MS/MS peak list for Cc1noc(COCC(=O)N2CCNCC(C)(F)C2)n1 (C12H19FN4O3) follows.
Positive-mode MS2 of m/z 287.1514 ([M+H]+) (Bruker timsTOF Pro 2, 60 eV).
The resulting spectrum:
65.040 84
67.042 571
69.044 145
72.042 68
77.042 48
79.055 45
80.048 59
81.057 48
82.065 64
86.061 199
94.065 134
97.039 999
100.040 878
104.057 49
113.034 342
114.053 125
Ion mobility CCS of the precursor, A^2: 159.9
